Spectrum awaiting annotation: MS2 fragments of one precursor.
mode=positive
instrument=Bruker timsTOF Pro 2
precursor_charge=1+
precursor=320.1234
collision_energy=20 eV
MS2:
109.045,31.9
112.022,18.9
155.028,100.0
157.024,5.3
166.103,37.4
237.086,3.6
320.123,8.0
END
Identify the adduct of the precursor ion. [M+H]+. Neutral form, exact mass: 319.1155. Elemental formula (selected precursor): C16H19FN3OS+. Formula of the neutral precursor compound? C16H18FN3OS. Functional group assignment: urea; benzene ring; thiazole; aryl fluoride. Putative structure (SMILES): c1(CN(C(=O)NCc2nc(C)cs2)C2CC2)ccc(F)cc1.
